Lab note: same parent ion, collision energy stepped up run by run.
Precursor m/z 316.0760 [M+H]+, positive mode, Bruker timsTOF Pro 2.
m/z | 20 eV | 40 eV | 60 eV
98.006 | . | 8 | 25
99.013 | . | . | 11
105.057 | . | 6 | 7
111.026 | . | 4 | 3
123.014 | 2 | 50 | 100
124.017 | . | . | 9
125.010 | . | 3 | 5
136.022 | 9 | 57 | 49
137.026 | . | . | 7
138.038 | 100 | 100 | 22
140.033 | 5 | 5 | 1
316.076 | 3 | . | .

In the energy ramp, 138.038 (C7H8NS+) starts as the base peak and 123.014 (C6H5NS+) ends as it.
{"formula": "C15H13N3O3S", "smiles": "O=C(NC(c1nccs1)C1CC1)c1cc(-c2ccco2)on1"}
